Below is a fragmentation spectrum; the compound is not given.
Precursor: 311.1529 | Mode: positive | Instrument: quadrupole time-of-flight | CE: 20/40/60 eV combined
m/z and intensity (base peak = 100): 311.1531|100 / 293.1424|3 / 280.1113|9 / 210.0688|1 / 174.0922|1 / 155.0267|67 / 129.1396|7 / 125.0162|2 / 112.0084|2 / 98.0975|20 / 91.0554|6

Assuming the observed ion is [M+H]+, M is 311.1529 - 1.0073 = 310.1456 Da.
Accurate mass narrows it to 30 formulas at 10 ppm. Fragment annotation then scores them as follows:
C16H23ClN2O2 +2.6 ppm, 100%
C15H23N2O3P +3.2 ppm, 100%
C8H20FN8O2P +8.2 ppm, 100%
The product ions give C16H23ClN2O2 and C15H23N2O3P the same support; formula: C16H23ClN2O2 (+2.6 ppm, RDBE 6).
Fragment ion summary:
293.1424 C16H22ClN2O+, loss of water (H2O)
280.1113 C15H19ClNO2+, loss of methylamine (CH5N)
155.0267 C8H8ClO+, loss of C8H16N2O
129.1396 C7H17N2+, loss of C9H7ClO2
98.0975 C6H12N+, loss of C10H12ClNO2
91.0554 C7H7+, loss of C9H17ClN2O2; benzyl/tropylium
Each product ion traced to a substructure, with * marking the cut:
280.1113 *CC1CCCN(C(=O)Cc2ccc(OC)cc2Cl)C1
155.0267 *Cc1ccc(OC)cc1Cl
129.1396 *N1CCCC(CNC)C1
Structure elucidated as CNCC1CCCN(C(=O)Cc2ccc(OC)cc2Cl)C1; its formula is C16H23ClN2O2.
